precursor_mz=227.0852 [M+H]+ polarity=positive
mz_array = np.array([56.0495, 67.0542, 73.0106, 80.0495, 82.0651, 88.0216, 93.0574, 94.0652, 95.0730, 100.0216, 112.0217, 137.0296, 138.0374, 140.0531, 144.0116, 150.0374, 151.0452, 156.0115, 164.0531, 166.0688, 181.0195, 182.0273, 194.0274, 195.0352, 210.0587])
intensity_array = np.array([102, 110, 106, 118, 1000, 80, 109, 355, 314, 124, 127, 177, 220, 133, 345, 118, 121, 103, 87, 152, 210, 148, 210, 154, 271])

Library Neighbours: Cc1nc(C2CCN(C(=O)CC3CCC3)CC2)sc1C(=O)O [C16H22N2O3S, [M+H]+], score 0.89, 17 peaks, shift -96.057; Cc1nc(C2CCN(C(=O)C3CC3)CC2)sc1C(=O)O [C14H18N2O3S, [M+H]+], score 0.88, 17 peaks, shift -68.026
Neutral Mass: 226.0776
Formula: C10H14N2O2S
Precursor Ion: C10H15N2O2S+
Smiles: Cc1nc(C2CCNCC2)sc1C(=O)O
Instrument: Orbitrap ID-X
Collision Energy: NCE 60
